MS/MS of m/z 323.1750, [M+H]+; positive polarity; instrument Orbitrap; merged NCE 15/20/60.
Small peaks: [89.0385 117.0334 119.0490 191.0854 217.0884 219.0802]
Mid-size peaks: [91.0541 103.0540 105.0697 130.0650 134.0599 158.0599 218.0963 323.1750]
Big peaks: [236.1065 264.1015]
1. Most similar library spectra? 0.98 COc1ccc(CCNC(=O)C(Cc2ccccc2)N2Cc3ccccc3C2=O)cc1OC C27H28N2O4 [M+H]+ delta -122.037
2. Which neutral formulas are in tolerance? C20H22N2O2 (-1.3 ppm), C13H19FN8O (+3.5 ppm), C13H27FN4S2 (+5.0 ppm); 15 CHNOPSFCl formulas within 5 ppm
3. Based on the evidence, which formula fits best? C20H22N2O2
4. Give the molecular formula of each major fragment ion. 264.1015 C17H14NO2+, 236.1065 C16H14NO+, 158.0599 C10H8NO+, 134.0599 C8H8NO+, 130.0650 C9H8N+, 105.0697 C8H9+, 103.0540 C8H7+, 91.0541 C7H7+
5. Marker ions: 91.0541 = benzyl/tropylium
6. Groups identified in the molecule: amide, lactam, benzene ring
7. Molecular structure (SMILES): CC(C)NC(=O)C(Cc1ccccc1)N1Cc2ccccc2C1=O
